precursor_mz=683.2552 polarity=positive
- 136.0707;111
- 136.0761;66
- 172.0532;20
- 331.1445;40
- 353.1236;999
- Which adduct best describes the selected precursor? [2M+Na]+
- Assigned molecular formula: C16H18N4O4
- Major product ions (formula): 136.0761 C8H10NO+
- Annotated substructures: carboxylic acid, amide, benzene ring
- Proposed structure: O=C(O)CN(C(=O)c1ccc(-n2cncn2)cc1)C1CCOCC1
- MS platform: Bruker timsTOF Pro 2
- Energy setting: 40 eV
- CCS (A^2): 259.1
